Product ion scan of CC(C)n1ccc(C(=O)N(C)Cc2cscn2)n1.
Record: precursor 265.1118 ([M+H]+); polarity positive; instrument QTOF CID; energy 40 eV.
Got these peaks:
strong (>30%): 137.072 95.025
medium (5-30%): 192.024 98.007
weak (<5%): 109.012 70.996
CCS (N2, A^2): 159.3
